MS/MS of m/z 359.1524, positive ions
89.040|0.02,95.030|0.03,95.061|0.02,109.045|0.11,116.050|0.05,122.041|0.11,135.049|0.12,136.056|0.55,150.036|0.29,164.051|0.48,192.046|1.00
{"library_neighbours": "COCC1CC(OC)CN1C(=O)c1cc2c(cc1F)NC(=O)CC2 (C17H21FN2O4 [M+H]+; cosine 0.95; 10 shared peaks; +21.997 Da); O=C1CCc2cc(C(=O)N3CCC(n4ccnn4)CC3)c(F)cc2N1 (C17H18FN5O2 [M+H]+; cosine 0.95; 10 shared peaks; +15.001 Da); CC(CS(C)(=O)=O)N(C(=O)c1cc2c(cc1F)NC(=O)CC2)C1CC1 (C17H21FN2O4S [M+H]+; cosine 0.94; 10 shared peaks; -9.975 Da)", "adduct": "[M+H]+", "neutral_mass": "358.1441", "candidate_formulas": "C20H23ClN2O2 (+0.9 ppm), C19H23N2O3P (+1.4 ppm), C18H19FN4O3 (+2.8 ppm), C11H24F2N6OS2 (+8.4 ppm); 76 CHNOPSFCl formulas within 10 ppm", "formula": "C18H19FN4O3", "fragments": "192.046 C10H7FNO2+; 164.051 C9H7FNO+; 136.056 C8H7FN+", "diagnostic_ions": "109.045 = fluorobenzyl", "smiles": "n1cc(C2OCCC2NC(=O)c2cc3c(cc2F)NC(=O)CC3)cn1C", "name": "7-fluoro-N-[(2R,3S)-2-(1-methyl-1H-pyrazol-4-yl)oxolan-3-yl]-2-oxo-1,2,3,4-tetrahydroquinoline-6-carboxamide", "instrument": "Bruker timsTOF Pro 2", "collision_energy": "60 eV", "ccs": "193.4"}
